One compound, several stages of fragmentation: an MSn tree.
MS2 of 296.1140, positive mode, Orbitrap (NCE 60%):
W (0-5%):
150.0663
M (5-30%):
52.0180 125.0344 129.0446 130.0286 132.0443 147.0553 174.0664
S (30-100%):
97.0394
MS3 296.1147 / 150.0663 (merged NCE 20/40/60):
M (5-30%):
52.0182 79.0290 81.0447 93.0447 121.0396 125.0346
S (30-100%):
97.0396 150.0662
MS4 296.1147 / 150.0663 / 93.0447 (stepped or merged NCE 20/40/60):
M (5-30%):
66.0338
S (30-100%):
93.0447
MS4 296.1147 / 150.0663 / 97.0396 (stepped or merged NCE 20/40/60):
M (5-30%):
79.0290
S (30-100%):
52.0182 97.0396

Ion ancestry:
C15H14N5O2+, minus C8H6N2O gives C7H8N3O+, minus C2H3NO gives C5H5N2+
C15H14N5O2+, minus C8H6N2O gives C7H8N3O+, minus C3H3N gives C4H5N2O+
What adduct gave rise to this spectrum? [M+H]+
Which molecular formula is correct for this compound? C15H13N5O2
Structural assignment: CN(Cc1nc(=O)c2ccccc2[nH]1)C(=O)c1cnccn1
